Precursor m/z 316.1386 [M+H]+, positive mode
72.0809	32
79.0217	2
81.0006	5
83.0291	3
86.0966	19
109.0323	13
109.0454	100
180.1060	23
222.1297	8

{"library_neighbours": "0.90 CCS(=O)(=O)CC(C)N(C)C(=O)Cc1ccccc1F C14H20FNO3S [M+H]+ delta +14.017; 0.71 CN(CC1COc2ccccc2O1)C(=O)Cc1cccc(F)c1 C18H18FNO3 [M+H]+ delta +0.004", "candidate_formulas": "C13H16F3N5O (+2.0 ppm), C15H22FNO3S (+2.8 ppm), C11H21F3N3O2P (-3.3 ppm), C12H20F3NO5 (+6.2 ppm), C10H25N3O4S2 (+8.5 ppm); 36 CHNOPSFCl formulas within 10 ppm", "formula": "C15H22FNO3S", "diagnostic_ions": "109.0454 = fluorobenzyl", "smiles": "CCN(C(=O)Cc1cccc(F)c1)C(C)CS(=O)(=O)CC", "name": "N-[1-(ethanesulfonyl)propan-2-yl]-N-ethyl-2-(3-fluorophenyl)acetamide", "instrument": "Bruker timsTOF Pro 2", "collision_energy": "40 eV", "ccs": "168.7"}
